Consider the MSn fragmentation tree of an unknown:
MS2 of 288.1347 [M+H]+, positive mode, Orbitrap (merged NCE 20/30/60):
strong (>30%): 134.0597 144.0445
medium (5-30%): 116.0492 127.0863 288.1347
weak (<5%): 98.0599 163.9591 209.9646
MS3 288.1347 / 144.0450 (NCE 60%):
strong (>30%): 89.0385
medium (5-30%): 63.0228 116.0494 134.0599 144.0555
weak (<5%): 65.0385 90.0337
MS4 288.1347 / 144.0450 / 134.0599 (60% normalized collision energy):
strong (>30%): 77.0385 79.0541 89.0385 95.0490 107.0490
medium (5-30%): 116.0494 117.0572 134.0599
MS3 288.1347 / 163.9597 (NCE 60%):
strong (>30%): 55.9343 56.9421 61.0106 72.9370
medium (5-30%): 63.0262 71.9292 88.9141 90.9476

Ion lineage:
C15H18N3O3+, minus C6H12N2O2 gives C9H6NO+
Q: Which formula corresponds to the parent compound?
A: C15H17N3O3
Q: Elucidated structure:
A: NC(=O)C1(O)CCN(C(=O)c2cccc3cc[nH]c23)CC1
